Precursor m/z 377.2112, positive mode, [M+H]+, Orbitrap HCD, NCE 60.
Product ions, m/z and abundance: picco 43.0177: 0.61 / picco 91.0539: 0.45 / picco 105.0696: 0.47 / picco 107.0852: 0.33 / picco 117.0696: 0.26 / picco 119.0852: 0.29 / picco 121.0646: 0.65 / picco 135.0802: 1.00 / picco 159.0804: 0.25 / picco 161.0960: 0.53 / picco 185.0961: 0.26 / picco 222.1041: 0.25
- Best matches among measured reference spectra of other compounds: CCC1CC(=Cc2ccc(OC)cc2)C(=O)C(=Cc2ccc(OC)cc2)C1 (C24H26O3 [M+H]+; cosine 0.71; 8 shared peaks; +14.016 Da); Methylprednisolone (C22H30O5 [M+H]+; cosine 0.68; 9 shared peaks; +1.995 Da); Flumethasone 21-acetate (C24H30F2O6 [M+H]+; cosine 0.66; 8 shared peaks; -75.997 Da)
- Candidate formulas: C20H31F3OS (-2.3 ppm), C22H29FO4 (-2.8 ppm), C19H29N4O2P (+3.0 ppm), C13H31F2N4O4P (-3.1 ppm); 26 CHNOPSFCl formulas within 5 ppm
- Suggest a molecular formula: C22H29FO4
- Major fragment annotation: 135.0802 C9H11O+, 121.0646 C8H9O+, 43.0177 C2H3O+
- Structure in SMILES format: C1(O)CC2(C)C(CCC2(O)C(C)=O)C2CC(C)C3=CC(=O)C=CC3(C)C12F
- Known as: fluorometholone
